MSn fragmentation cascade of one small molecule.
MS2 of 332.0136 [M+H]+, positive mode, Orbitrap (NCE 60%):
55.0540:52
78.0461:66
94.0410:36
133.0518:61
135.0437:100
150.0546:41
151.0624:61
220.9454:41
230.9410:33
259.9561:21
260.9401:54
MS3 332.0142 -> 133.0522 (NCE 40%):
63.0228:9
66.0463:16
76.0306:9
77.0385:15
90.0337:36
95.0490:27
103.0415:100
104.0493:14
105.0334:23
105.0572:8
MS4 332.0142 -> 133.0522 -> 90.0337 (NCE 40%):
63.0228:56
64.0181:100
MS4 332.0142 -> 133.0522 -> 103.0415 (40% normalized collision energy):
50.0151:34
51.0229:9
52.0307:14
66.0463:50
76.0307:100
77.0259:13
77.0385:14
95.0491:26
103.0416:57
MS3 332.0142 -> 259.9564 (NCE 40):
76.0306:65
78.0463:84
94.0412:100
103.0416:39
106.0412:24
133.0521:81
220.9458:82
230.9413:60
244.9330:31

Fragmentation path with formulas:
C12H15INO2+ -(C4H8IO)-> C8H7NO+ -(C2H3O)-> C6H4N+
C12H15INO2+ -(C4H8IO)-> C8H7NO+ -(CH2O)-> C7H5N+
C12H15INO2+ -(C4H8O)-> C8H7INO+
Which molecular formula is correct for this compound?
C12H14INO2
Structure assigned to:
2-(2-iodo-3-methoxyphenyl)-4,4-dimethyl-4,5-dihydro-1,3-oxazole
Give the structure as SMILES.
N1=C(c2cccc(OC)c2I)OCC1(C)C
